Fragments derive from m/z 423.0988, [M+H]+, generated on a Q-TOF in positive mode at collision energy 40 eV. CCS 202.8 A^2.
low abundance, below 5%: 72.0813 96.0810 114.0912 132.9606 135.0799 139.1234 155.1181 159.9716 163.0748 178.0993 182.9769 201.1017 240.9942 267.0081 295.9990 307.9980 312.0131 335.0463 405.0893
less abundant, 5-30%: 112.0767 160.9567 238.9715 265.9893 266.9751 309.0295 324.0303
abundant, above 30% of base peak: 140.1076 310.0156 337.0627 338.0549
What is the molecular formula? C19H20Cl2N4O3. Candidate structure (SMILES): CC1(C)C(=O)N(CC)CCN1C(=O)c1ccc(Oc2cccc(Cl)c2Cl)nn1.
